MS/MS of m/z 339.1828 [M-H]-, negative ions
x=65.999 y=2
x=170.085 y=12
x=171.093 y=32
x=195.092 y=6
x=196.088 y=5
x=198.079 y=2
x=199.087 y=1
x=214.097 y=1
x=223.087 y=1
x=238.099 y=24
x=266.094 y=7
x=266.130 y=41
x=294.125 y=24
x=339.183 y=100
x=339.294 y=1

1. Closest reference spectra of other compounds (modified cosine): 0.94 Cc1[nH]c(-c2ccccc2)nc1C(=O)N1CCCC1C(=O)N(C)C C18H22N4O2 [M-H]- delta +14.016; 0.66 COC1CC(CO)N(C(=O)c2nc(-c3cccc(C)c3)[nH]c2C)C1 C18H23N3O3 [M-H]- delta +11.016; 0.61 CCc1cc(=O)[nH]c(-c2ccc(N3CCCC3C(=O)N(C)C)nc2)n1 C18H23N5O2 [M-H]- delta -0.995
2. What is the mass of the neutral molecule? 340.1899
3. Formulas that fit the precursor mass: C19H24N4O2 (+0.4 ppm), C14H25ClN8 (+3.0 ppm), C16H30F2O3S (+5.0 ppm), C12H29FN6S2 (+6.4 ppm), C17H23F3N4 (+7.6 ppm); 36 CHNOPSFCl formulas within 10 ppm
4. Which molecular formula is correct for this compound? C19H24N4O2
5. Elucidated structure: Cc1cccc(-c2nc(C(=O)N3CCCC3C(=O)N(C)C)c(C)[nH]2)c1
6. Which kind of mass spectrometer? Bruker timsTOF Pro 2
7. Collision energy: stepped 20/40/60 eV
8. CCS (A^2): 188.3
